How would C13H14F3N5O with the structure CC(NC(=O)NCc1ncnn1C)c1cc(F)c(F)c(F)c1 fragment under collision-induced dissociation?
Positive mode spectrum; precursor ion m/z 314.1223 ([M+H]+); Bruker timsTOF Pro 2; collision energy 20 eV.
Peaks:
strong (>30%): 113.083 [C4H9N4+]
medium (5-30%): 84.056 [C3H6N3+] 96.056 [C4H6N3+] 139.062 [C5H7N4O+]
weak (<5%): 159.042 [C8H6F3+]
Ion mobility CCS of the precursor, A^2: 170.6
